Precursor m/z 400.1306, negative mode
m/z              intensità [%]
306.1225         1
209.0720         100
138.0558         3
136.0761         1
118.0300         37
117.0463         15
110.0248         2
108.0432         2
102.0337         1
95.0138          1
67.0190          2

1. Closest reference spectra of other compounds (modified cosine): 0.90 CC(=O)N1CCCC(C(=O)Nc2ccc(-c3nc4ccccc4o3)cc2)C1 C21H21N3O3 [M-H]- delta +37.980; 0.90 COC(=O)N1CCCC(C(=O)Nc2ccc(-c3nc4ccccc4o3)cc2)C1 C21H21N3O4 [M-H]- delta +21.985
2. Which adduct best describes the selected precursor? [M-H]-
3. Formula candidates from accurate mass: C23H19N3O4 (+0.8 ppm), C15H29ClNO7P (+2.1 ppm), C17H21F2N3O6 (-4.9 ppm), C12H20F4N7O2P (+6.6 ppm); 139 CHNOPSFCl formulas within 10 ppm
4. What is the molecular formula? C23H19N3O4
5. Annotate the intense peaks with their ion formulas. 209.0720 C13H9N2O-; 118.0300 C7H4NO-
6. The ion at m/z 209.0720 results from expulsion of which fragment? C10H9NO3
7. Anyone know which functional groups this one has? amide, benzene ring, pyrrolidine, furan
8. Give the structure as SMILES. c1(-c2nc3ccccc3o2)ccc(NC(=O)C2CCCN2C(=O)c2ccco2)cc1
9. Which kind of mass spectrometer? Bruker timsTOF Pro 2
10. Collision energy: 60 eV
11. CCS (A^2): 205.0
